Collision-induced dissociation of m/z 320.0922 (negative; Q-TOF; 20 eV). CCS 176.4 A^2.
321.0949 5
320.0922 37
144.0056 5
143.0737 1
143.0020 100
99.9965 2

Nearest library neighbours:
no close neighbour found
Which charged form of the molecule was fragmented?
[M-H]-
Predicted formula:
C14H16ClN5O2
Major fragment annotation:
143.0020 C5H4ClN2O-
Deduced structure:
CN1C(=O)CC(NC(=O)c2cc(Cl)c[nH]2)C1c1ccnn1C
